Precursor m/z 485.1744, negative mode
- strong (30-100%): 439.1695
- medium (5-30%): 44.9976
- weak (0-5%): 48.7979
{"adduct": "[M+HCOO]-", "formula": "C24H28N2O4S", "smiles": "CC1CCN(C(=O)c2cc3c(s2)CCC(C(=O)Nc2ccc4c(c2)OCCO4)C3)CC1", "instrument": "Orbitrap ID-X", "collision_energy": "NCE 15"}
